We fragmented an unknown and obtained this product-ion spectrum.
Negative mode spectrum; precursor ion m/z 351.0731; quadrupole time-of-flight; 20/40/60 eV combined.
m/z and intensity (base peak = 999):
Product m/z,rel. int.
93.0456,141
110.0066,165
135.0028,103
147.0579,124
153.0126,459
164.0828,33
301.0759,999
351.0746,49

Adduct [M-H]- -> M = 351.0731 + 1.0073 = 352.0804 Da
Of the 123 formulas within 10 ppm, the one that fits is C15H14F2N4O2S (-0.5 ppm, RDBE 10).
Product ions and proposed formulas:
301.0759 C14H13N4O2S-, loss of CF2
164.0828 C8H10N3O-, loss of C7H3F2NOS
153.0126 C6H5N2OS-, loss of C9H8F2N2O
135.0028 C6H3N2S-, loss of C9H10F2N2O2
110.0066 C5H4NS-, loss of C10H9F2N3O2
93.0456 C5H5N2-, loss of C10H8F2N2O2S
Explained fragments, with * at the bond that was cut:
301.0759 *Sc1ncccc1C(=O)NCCC(=O)Nc1ccncc1
164.0828 *NCCC(=O)Nc1ccncc1
153.0126 *NC(=O)c1cccnc1S*
110.0066 *Sc1ncccc1*
Matched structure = 3-({2-[(difluoromethyl)sulfanyl]pyridin-3-yl}formamido)-N-(pyridin-4-yl)propanamide, C15H14F2N4O2S, O=C(CCNC(=O)c1cccnc1SC(F)F)Nc1ccncc1
